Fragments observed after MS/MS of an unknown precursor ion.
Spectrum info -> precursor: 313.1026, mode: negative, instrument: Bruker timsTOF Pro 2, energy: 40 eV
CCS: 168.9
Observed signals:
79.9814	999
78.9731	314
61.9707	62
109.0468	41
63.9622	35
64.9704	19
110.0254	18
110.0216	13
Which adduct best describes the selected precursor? [M-H]-. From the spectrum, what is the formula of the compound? C14H19FN2O3S. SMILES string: Cc1ccc(F)c(C(=O)N2CCCC(CS(N)(=O)=O)C2)c1.
